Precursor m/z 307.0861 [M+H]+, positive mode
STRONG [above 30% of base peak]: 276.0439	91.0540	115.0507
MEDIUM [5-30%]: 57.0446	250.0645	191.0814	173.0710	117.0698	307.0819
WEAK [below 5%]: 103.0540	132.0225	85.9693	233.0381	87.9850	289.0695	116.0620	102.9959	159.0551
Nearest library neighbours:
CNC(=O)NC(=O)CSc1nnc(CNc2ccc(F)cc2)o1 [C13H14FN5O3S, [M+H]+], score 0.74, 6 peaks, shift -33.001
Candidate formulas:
C13H14N4O3S (+0.5 ppm), C8H17F2N2O6P (-1.3 ppm), C10H15FN4O4S (-3.2 ppm), C15H15ClF4 (-3.3 ppm); 35 CHNOPSFCl formulas within 5 ppm
Best-fit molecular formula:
C13H14N4O3S
Identify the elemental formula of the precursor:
C13H15N4O3S+
Major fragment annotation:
276.0439 C12H10N3O3S+, 115.0507 C4H7N2O2+, 91.0540 C7H7+
Parent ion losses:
CH5N (methylamine) to 276.0439
Marker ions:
91.0540 = benzyl/tropylium
Inferred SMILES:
CNC(=O)NC(=O)CSc1nnc(Cc2ccccc2)o1
Which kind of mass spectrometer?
Orbitrap ID-X
CE:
merged NCE 15/20/60
